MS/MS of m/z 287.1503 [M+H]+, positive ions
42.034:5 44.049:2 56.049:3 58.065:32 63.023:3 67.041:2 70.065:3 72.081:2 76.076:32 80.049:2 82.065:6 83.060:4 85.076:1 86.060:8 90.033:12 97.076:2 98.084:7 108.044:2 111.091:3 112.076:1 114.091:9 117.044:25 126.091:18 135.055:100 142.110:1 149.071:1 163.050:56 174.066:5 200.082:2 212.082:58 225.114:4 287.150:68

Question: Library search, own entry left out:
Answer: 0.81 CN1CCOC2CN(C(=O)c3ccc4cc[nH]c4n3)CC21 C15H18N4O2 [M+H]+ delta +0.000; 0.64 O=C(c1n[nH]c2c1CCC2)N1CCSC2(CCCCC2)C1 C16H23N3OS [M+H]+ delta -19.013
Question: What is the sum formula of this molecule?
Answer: C15H18N4O2
Question: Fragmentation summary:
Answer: 212.082 C12H10N3O+; 135.055 C7H7N2O+; 126.091 C7H12NO+; 117.044 C7H5N2+; 114.091 C6H12NO+; 90.033 C6H4N+; 76.076 C3H10NO+; 58.065 C3H8N+
Question: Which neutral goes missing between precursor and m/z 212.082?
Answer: C3H9NO
Question: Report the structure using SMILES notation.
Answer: Cc1nc(C(=O)N2CC3OCCN(C)C3C2)ccc1C#N
Question: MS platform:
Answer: Orbitrap ID-X
Question: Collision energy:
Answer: NCE 20/30/60 merged
